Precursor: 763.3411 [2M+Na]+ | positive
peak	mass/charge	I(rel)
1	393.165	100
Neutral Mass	370.1753
Formula	C18H22N6O3
Precursor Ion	C36H44N12NaO6+
Fragments	393.165 C18H22N6NaO3+
Instrument	Bruker timsTOF Pro 2
Collision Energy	20 eV
Ccs	250.5
